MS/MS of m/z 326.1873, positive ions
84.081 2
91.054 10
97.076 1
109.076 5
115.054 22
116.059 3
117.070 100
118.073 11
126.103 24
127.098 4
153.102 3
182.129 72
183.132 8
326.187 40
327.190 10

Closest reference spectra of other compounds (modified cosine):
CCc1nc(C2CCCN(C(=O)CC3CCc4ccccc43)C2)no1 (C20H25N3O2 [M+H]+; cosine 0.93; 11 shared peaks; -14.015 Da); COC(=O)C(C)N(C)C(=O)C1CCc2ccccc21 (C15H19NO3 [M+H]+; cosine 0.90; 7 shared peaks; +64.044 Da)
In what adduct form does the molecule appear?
[M+H]+
Possible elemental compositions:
C16H24FN3O3 (-0.4 ppm), C19H23N3O2 (+3.1 ppm), C15H29ClFNO3 (-6.1 ppm); 27 CHNOPSFCl formulas within 10 ppm
Determine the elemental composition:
C19H23N3O2
Which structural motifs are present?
amide, benzene ring, piperidine
Putative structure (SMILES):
CCc1nc(C2CCCN(C(=O)C3CCc4ccccc43)C2)no1
MS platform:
Bruker timsTOF Pro 2
Energy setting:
stepped 20/40/60 eV
Collision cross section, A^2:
176.4
